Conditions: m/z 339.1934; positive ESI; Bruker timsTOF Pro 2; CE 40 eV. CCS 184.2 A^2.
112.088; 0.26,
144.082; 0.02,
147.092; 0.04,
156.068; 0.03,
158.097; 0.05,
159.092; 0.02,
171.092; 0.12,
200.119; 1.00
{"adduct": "[M+H]+", "formula": "C18H22N6O", "fragments": "200.119 C12H14N3+; 171.092 C11H11N2+; 112.088 C5H10N3+", "smiles": "c1c(NCC(=O)Nc2cc(C)nn2C)nn(-c2ccc(C)cc2)c1C"}
